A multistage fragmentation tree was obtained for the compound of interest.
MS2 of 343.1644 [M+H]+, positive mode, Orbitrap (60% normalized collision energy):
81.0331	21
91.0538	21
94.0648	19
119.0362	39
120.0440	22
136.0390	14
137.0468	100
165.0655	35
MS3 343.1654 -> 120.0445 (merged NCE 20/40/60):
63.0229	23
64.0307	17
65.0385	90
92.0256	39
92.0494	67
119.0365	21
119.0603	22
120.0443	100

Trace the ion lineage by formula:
C19H23N2O4+ -(C12H17NO3)-> C7H6NO+
formula: C19H22N2O4
smiles: CCOc1cc(C=NNc2ccccc2C(=O)O)ccc1OC(C)C
